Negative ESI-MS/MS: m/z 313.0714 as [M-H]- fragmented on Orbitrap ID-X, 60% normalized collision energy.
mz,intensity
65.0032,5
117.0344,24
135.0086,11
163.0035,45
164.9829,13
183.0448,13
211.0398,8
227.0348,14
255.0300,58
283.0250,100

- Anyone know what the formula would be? C17H14O6
- Inferred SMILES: O=c1cc(-c2ccc(OC)cc2)oc2cc(O)c(OC)c(O)c12
- Name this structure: Pectolinarigenin
- Family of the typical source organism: Asteraceae
